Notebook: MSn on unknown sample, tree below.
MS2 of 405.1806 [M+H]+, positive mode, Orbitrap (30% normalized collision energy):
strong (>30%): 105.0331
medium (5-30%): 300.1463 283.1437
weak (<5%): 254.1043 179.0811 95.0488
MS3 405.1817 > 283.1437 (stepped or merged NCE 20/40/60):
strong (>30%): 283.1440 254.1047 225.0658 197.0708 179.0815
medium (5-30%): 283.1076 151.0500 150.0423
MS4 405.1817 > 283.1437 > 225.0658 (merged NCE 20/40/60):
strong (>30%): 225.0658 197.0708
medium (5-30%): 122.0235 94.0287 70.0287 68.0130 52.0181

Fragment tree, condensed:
C24H25N2O4+ -(C7H6O2)-> C17H19N2O2+ -(C4H10)-> C13H9N2O2+
Based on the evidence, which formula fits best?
C24H24N2O4
Structure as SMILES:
CCOc1cc(NC(=O)c2ccccc2)c(OCC)cc1NC(=O)c1ccccc1
